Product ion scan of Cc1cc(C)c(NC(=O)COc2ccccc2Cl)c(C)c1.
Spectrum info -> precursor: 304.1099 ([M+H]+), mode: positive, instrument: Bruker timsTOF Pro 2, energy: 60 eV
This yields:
x = [134.097, 91.055, 132.081, 119.074, 133.089, 120.081, 77.039, 147.068, 107.086, 105.070, 118.066, 79.054]
y = [100, 23, 14, 13, 11, 10, 10, 9, 9, 8, 8, 7]
CCS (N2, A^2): 169.5
